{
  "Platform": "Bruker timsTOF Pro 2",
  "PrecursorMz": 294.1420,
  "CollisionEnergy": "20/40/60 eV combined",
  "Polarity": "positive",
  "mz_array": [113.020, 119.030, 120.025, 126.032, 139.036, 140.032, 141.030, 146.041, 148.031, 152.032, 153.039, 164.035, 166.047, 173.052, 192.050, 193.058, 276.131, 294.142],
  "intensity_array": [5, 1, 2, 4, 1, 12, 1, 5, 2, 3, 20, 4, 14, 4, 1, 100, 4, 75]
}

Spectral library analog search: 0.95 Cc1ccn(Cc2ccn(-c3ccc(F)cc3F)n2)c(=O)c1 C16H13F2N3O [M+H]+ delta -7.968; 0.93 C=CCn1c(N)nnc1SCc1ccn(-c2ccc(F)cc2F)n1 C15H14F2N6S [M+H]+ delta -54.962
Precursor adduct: [M+H]+
Candidate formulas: C10H23N5OS2 (+1.1 ppm), C15H17F2N3O (+2.6 ppm), C12H24ClN3OS (+6.4 ppm), C18H16FN3 (+6.5 ppm), C8H14F3N9 (+7.8 ppm); 21 CHNOPSFCl formulas within 10 ppm
Neutral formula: C15H17F2N3O
Which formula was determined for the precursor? C15H18F2N3O+
What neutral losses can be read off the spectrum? H2O (water) to 276.131
What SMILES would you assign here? OC1CCN(Cc2ccn(-c3ccc(F)cc3F)n2)CC1
